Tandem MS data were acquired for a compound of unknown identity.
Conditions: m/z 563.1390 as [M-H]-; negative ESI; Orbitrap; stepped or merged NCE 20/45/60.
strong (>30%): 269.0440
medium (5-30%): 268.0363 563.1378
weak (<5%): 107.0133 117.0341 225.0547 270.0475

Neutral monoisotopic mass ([M-H]-): 563.1390 + 1.0073 = 564.1463 Da
There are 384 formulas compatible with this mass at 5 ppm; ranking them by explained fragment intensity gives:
C19H25FN6O13 -0.2 ppm, 100%
C23H20N10O8 -0.5 ppm, 100%
C26H28O14 -2.9 ppm, 98%
Candidate C26H28O14 preferred (-2.9 ppm, RDBE 13); candidates such as C23H20N10O8 achieve the same coverage only with more heteroatom kinds.
Assigned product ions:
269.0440 C15H9O5-, loss of C11H18O9
268.0363 C15H8O5-, loss of C11H19O9
Substructure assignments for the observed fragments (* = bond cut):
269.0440 *Oc1cc(O)c2c(=O)cc(-c3ccc(O)cc3)oc2c1
268.0363 *Oc1cc(O)c2c(=O)cc(-c3ccc(O)cc3)oc2c1
Identity: apiin, C26H28O14, structure O=c1cc(-c2ccc(O)cc2)oc2cc(OC3OC(CO)C(O)C(O)C3OC3OCC(O)(CO)C3O)cc(O)c12.
Is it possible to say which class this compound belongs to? Phenylpropanoids and polyketides > Flavonoids > Flavonoid glycosides
Reported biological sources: Petroselinum crispum, Linum salsoloides, Limonium axillare and others
